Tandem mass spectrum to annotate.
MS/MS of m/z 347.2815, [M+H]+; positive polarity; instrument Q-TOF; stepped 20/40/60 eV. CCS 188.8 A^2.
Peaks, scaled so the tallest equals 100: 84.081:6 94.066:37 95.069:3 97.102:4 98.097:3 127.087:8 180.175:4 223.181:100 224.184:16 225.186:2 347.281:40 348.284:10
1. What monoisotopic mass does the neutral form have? 346.2733
2. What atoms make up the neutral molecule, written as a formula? C20H34N4O
3. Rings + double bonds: 6
4. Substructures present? tertiary amine, urea, piperidine
5. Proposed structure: CN(Cc1cccn1C)C(=O)NC1CCN(CC2CCCCC2)CC1
